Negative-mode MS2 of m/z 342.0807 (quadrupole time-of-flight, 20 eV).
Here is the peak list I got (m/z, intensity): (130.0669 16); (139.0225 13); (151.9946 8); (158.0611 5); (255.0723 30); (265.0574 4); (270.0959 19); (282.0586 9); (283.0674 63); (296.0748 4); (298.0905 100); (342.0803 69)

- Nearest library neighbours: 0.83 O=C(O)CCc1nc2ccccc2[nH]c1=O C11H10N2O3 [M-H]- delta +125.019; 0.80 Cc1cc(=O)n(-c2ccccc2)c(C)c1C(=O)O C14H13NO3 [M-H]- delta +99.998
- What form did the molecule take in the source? [M-H]-
- Neutral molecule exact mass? 343.0878
- Which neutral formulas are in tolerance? C18H17NO4S (+0.4 ppm), C10H18F5NO4S (+0.9 ppm), C11H14FN7O3S (+4.9 ppm), C12H19F2NO6S (-6.2 ppm); 80 CHNOPSFCl formulas within 10 ppm
- From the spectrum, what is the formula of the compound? C18H17NO4S
- Which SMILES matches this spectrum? CS(=O)c1ccc(C(=O)N2Cc3ccccc3CC2C(=O)O)cc1
